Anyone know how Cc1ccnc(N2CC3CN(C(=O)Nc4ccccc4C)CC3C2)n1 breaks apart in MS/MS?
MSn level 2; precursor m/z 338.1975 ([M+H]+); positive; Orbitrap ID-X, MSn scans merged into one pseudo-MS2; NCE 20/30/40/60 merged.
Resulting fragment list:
172.087  100% "C10H10N3+", 231.124  53% "C12H15N4O+", 205.145  42% "C11H17N4+", 136.087  30% "C7H10N3+", 145.076  28% "C9H9N2+", 66.034  16% "C4H4N+", 44.049  12% "C2H6N+", 111.055  10% "C5H7N2O+", 93.045  7% "C5H5N2+", 80.049  7% "C5H6N+", 338.197  7% "C19H24N5O+", 72.044  7% "C3H6NO+", 160.087  7% "C9H10N3+", 68.049  5% "C4H6N+", 95.060  5% "C5H7N2+", 122.071  5% "C6H8N3+"
